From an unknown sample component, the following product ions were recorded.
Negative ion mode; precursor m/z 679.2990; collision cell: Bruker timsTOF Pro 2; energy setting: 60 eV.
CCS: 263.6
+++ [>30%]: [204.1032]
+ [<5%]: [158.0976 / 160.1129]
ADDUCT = [2M-H]-
PRECURSOR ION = C36H39N8O6-
FRAGMENTS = 204.1032 C12H14NO2-, 160.1129 C11H14N-
FORMULA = C18H20N4O3
GROUPS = carboxylic acid, urea, benzene ring, piperidine
SMILES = Cc1nnccc1NC(=O)N1CCC(c2ccccc2C(=O)O)CC1
